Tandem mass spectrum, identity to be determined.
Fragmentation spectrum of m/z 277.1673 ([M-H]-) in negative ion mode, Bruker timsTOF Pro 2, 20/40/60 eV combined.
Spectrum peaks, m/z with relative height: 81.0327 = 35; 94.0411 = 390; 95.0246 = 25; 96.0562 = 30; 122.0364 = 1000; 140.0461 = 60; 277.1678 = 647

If [M-H]- is correct, the neutral compound is 277.1673 + 1.0073 = 278.1746 Da.
8 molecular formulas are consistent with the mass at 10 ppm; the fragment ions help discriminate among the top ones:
C14H22N4O2 +1.1 ppm, 100%
C12H27N2O3P -4.9 ppm, 98%
C13H27ClN2O2 -5.5 ppm, 92%
C12H21F3N4 +9.9 ppm, 98%
Formula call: C14H22N4O2 | +1.1 ppm | RDBE 6
Interpreting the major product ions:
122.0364 C5H4N3O-, loss of C9H17NO
96.0562 C4H6N3-, loss of C10H15NO2
94.0411 C4H4N3-, loss of C10H17NO2
81.0327 C5H5O-, loss of C9H16N4O
Annotation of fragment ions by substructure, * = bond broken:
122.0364 *C(=O)CCc1nnc[nH]1
96.0562 *CCc1nnc[nH]1
94.0411 *CCc1nnc[nH]1
81.0327 *OC1CCCC1*
The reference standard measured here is 1-[(4aR,7aR)-2,2-dimethyl-octahydrocyclopenta[b][1,4]oxazin-4-yl]-3-(4H-1,2,4-triazol-3-yl)propan-1-one, C14H22N4O2, CC1(C)CN(C(=O)CCc2nnc[nH]2)C2CCCC2O1.
